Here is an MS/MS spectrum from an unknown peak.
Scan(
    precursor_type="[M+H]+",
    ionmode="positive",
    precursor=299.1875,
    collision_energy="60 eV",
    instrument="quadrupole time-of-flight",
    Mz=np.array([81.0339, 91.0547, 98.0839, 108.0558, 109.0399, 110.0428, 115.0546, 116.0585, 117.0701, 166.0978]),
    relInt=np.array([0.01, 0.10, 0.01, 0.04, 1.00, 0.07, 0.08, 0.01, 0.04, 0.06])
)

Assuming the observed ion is [M+H]+, M is 299.1875 - 1.0073 = 298.1802 Da.
16 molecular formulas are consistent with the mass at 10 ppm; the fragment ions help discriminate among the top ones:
C14H23FN4O2 -0.9 ppm, 89%
C15H27N2O2P -2.7 ppm, 83%
C17H22N4O +2.9 ppm, 94%
C16H27ClN2O -3.2 ppm, 79%
C14H26N4OS -8.4 ppm, 88%
Best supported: C17H22N4O, mass error +2.9 ppm, RDBE 9.
Product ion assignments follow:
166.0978 C8H12N3O+, loss of C9H11N
117.0701 C9H9+, loss of C8H14N4O
115.0546 C9H7+, loss of C8H16N4O
109.0399 C5H5N2O+, loss of C12H18N2
108.0558 C5H6N3+, loss of C12H17NO
91.0547 C7H7+, loss of C10H16N4O; benzyl/tropylium
Fragments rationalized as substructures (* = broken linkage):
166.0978 *CCN(C*)C(=O)c1cc(C)[nH]n1
117.0701 *CC(*)Cc1ccccc1
115.0546 *CC(*)Cc1ccccc1
109.0399 *C(=O)c1cc(C)[nH]n1
Structure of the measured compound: 2-benzyl-1-methyl-4-(3-methyl-1H-pyrazole-5-carbonyl)piperazine, C17H22N4O, Cc1cc(C(=O)N2CCN(C)C(Cc3ccccc3)C2)n[nH]1.
